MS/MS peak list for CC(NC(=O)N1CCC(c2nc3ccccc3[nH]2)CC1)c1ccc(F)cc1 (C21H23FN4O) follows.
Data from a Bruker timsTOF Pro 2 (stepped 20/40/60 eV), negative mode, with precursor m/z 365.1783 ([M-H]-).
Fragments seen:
{143.061 / 4; 198.103 / 6; 200.119 / 100}
CCS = 194.7
